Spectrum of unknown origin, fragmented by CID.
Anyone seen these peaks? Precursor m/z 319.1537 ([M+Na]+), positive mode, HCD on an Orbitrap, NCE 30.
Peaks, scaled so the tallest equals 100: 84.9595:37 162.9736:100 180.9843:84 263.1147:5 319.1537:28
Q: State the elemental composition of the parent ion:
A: C17H20N4NaO+
Q: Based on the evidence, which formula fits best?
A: C17H20N4O
Q: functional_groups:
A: amide, benzene ring, pyrrolidine
Q: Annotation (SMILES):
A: O=C(c1ccccc1)N1CCC(Cn2cc(C3CC3)nn2)C1
